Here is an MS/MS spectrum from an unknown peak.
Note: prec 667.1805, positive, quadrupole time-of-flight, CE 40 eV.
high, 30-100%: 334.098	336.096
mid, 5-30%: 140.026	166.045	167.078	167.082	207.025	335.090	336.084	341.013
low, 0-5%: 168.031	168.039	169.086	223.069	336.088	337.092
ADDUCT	[2M+H]+
FORMULA	C16H16ClN3O3
SMILES	Cc1ocnc1C(=O)N(C)C1CCN(c2ccccc2Cl)C1=O
